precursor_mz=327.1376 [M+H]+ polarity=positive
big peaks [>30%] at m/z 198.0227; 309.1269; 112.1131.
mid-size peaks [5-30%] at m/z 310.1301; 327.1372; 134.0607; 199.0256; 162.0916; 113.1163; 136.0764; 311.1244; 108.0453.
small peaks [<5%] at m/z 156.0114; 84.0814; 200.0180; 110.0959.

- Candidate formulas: C15H22N2O4S (+0.9 ppm), C13H24FO6P (+2.7 ppm), C16H15FN6O (+3.6 ppm), C14H25F2O2PS (+6.8 ppm), C11H15F5N6 (+7.6 ppm); 53 CHNOPSFCl formulas within 10 ppm
- What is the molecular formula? C15H22N2O4S
- Fragment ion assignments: 309.1269 C15H21N2O3S+; 198.0227 C8H8NO3S+; 112.1131 C7H14N+
- Structure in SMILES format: CC(=O)Nc1ccc(S(=O)(=O)N2CCCCC2C(C)O)cc1
- Instrument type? Bruker timsTOF Pro 2
- CE: 20 eV
- CCS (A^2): 173.7
